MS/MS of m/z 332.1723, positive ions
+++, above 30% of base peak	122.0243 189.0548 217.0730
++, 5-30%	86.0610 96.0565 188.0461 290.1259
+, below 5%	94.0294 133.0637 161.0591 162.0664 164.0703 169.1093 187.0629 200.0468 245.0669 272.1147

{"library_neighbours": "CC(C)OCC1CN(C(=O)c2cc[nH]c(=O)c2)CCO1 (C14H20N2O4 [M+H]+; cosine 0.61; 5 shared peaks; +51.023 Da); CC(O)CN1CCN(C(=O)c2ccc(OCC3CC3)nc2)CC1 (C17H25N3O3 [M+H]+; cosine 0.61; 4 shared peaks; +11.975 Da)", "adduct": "[M+H]+", "formula": "C16H21N5O3", "fragments": "217.0730 C10H9N4O2+; 122.0243 C6H4NO2+; 96.0565 C4H6N3+", "rdbe": "9", "smiles": "C(C(=O)N(C)C)n1cc(NC(=O)c2ccc(OC(C)C)nc2)cn1", "instrument": "Bruker timsTOF Pro 2", "collision_energy": "40 eV", "ccs": "192.4"}
